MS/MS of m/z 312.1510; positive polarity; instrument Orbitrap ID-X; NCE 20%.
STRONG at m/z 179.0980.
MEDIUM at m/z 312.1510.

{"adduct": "[M+H]+", "formula": "C18H18FN3O", "fragments": "179.0980 C10H12FN2+", "smiles": "Cc1cccc(NC(=O)N(C2=NCCC2)c2cccc(F)c2)c1"}
